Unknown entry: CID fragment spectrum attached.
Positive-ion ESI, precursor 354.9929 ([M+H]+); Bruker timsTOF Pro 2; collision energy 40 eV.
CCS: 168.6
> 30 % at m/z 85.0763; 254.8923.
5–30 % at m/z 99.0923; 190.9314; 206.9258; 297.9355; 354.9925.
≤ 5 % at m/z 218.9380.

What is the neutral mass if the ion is [M+H]+? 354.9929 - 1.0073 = 353.9856 Da.
Allowing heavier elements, C11H13BrF2N2O2S fits at +2.0 ppm (RDBE 5).
What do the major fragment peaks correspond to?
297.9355 C8H7BrF2NO2S+, loss of C3H7N
254.8923 C6H2BrF2O2S+, loss of C5H12N2
190.9314 C6H2BrF2+, loss of C5H12N2O2S
99.0923 C5H11N2+, loss of C6H3BrF2O2S
85.0763 C4H9N2+, loss of C7H5BrF2O2S
Here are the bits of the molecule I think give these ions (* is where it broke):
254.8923 *S(=O)(=O)c1cc(Br)c(F)cc1F
190.9314 *c1cc(Br)c(F)cc1F
99.0923 *N1CCNCC1C
85.0763 *C1CNCCN1*
What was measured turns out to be c1(F)cc(F)c(S(=O)(=O)N2CCNCC2C)cc1Br, i.e. C11H13BrF2N2O2S.
